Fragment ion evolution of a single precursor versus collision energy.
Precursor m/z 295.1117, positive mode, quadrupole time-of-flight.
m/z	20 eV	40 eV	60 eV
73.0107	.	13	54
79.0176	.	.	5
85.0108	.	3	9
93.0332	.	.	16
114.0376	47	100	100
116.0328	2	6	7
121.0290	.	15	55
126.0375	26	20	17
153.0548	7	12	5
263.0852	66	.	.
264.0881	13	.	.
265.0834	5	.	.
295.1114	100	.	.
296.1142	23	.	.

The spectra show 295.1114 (C14H19N2O3S+) as the strongest signal at low energy, with 114.0376 (C5H8NS+) taking its place at high energy.
{"adduct": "[M+H]+", "fragments": "263.0852 C13H15N2O2S+, 153.0548 C8H9O3+, 126.0375 C6H8NS+, 121.0290 C7H5O2+, 114.0376 C5H8NS+, 93.0332 C6H5O+", "formula": "C14H18N2O3S", "smiles": "COC(=O)c1cc(CNCc2sc(C)nc2C)oc1C"}
